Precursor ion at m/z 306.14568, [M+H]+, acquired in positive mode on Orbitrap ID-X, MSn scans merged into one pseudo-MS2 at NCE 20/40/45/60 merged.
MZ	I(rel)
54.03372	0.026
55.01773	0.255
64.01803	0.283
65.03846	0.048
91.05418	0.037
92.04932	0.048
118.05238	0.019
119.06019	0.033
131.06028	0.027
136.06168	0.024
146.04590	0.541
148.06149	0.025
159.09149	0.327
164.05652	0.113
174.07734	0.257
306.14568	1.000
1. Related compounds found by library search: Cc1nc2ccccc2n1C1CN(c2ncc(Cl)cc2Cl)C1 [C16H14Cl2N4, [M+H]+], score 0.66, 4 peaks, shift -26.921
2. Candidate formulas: C16H15N7 (-1.6 ppm), C18H18F3N (-2.4 ppm), C13H24NO5P (-2.6 ppm), C13H24FN3S2 (-3.8 ppm); 14 CHNOPSFCl formulas within 5 ppm
3. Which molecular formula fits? C16H15N7
4. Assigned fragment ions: 174.07734 C8H8N5+, 159.09149 C10H11N2+, 146.04590 C6H4N5+
5. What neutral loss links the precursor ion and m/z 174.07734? C8H8N2
6. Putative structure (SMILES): Cc1nc2ccccc2n1C1CN(c2ccc3nncn3n2)C1
